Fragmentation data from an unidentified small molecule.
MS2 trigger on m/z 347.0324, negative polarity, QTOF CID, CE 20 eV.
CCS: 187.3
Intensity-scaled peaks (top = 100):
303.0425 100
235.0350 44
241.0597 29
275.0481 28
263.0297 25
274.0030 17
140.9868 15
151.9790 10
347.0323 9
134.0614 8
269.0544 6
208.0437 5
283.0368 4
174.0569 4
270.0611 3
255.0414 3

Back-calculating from [M-H]-, 347.0324 + 1.0073 yields a neutral mass of 348.0397 Da.
Taking C13H11F3N2O4S from the 137 candidates at 10 ppm (+1.5 ppm error, RDBE 8).
Explaining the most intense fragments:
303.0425 C12H10F3N2O2S-, loss of carbon dioxide (CO2)
274.0030 C10H5F3N2O2S-, loss of C3H5O2
263.0297 C12H8FN2O2S-, loss of CH2F2O2
151.9790 C4HF3NS-, loss of C9H9NO4
134.0614 C8H8NO-, loss of C5H2F3NO3S
The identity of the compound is CCC(NC(=O)c1cc(C(=O)O)co1)c1nc(C(F)(F)F)cs1, formula C13H11F3N2O4S.
